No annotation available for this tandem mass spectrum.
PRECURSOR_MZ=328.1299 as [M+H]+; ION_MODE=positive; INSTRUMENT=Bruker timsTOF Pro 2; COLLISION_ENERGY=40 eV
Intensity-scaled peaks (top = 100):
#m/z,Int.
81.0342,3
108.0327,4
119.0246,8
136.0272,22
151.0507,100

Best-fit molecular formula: C17H17N3O4. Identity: 3,3-bis[(furan-2-yl)methyl]-1-(6-methoxypyridin-3-yl)urea. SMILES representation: c1ccc(CN(Cc2ccco2)C(=O)Nc2ccc(OC)nc2)o1.
